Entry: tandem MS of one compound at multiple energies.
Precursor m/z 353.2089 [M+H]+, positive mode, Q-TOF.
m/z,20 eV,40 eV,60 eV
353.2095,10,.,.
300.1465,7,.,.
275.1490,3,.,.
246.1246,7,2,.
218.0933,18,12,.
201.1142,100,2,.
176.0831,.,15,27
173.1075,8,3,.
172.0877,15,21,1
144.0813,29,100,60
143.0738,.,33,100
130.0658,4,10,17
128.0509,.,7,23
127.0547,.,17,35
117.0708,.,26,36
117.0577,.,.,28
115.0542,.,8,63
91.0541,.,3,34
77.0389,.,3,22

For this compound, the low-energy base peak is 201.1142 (C11H13N4+) and the high-energy base peak is 143.0738 (C10H9N+).
{"fragments": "201.1142 C11H13N4+; 172.0877 C10H10N3+; 144.0813 C10H10N+; 143.0738 C10H9N+; 130.0658 C9H8N+; 127.0547 C10H7+; 117.0708 C9H9+; 117.0577 C8H7N+", "formula": "C19H24N6O", "smiles": "CC(NCC1CCCOC1c1cn[nH]c1)c1ccccc1-n1ccnn1"}
